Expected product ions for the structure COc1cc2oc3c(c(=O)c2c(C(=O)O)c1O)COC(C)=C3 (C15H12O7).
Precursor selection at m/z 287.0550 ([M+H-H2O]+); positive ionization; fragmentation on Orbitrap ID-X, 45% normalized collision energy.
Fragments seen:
(216.0420,25)  (230.0210,6)  (244.0370,100)  (245.0449,7)  (259.0240,8)  (271.0241,6)  (272.0320,48)  (287.0558,33)
